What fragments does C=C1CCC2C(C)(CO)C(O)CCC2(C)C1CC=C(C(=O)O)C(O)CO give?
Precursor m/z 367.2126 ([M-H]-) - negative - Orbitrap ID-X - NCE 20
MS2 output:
293.1749 13 C17H25O4-
305.1753 3 C18H25O4-
305.2101 15 C19H29O3-
349.1999 8 C20H29O5-
367.2103 100 C20H31O6-
